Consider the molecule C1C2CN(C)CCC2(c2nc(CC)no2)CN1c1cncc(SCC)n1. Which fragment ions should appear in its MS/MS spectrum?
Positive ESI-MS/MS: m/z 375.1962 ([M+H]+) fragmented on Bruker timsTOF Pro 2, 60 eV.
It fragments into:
Tall (above 30% of base peak): 94.065 [C6H8N+] / 108.081 [C7H10N+] / 120.081 [C8H10N+] / 121.089 [C8H11N+] / 140.028 [C5H6N3S+] / 143.061 [C9H7N2+] / 168.059 [C7H10N3S+] / 170.072 / 182.075 [C8H12N3S+] / 203.051 / 204.059 [C10H10N3S+] / 232.090 [C12H14N3S+]
Ion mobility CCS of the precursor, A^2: 190.1
